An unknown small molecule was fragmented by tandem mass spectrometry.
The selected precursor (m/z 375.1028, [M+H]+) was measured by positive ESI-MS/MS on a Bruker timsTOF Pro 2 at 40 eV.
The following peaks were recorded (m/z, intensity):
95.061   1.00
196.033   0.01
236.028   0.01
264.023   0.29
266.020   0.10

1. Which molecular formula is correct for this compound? C18H16ClFN4O2
2. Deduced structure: Cn1ccc(CNC(=O)c2cn(C3CC3)c3cc(Cl)c(F)cc3c2=O)n1
